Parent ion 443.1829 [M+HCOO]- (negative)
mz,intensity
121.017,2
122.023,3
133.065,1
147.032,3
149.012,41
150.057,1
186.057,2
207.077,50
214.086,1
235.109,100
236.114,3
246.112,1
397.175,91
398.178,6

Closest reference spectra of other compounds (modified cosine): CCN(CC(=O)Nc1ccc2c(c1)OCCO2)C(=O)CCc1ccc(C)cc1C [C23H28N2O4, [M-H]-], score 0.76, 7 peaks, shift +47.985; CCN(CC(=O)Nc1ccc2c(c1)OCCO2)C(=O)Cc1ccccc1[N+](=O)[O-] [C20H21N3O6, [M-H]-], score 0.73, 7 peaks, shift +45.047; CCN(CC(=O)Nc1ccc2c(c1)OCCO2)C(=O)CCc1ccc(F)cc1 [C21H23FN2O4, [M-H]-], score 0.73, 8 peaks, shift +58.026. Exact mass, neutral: 398.1842. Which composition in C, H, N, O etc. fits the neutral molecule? C22H26N2O5. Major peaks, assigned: 397.175 C22H25N2O5-, 235.109 C12H15N2O3-, 207.077 C10H11N2O3-, 122.023 C6H4NO2-. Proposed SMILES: CCN(CC(=O)Nc1ccc2c(c1)OCCO2)C(=O)CCc1ccccc1OC. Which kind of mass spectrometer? Bruker timsTOF Pro 2. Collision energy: stepped 20/40/60 eV. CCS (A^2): 287.6.
